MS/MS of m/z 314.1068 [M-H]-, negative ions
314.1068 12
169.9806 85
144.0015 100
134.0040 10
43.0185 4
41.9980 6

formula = C14H19ClFN3O2
precursor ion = C14H18ClFN3O2-
groups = alcohol; tertiary amine; urea; benzene ring; piperazine; aryl fluoride; aryl chloride
smiles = CC(O)CN1CCN(C(=O)Nc2cc(F)cc(Cl)c2)CC1
instrument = Orbitrap ID-X
collision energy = NCE 45%
